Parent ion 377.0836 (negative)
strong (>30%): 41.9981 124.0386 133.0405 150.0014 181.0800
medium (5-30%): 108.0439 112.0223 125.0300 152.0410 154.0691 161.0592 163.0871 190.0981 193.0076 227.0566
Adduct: [M-H]-
Candidate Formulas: C12H19ClF4N4OS (+1.2 ppm), C14H25ClF2O3S2 (+1.9 ppm), C17H19ClN4O2S (-2.2 ppm), C10H19FN2O12 (-3.5 ppm); 81 CHNOPSFCl formulas within 5 ppm
Formula: C17H19ClN4O2S
Precursor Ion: C17H18ClN4O2S-
Diagnostic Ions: 41.9981 = cyanate
Rdbe: 10
Groups: amide; tertiary amine; urea; benzene ring; thiophene; aryl chloride
Name: PROTO-1
Smiles: c1(Cl)ccc(NC(=O)Nc2sc3c(c2C(N)=O)CCN(CC)C3)cc1
Instrument: Orbitrap ID-X
Collision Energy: NCE 60%
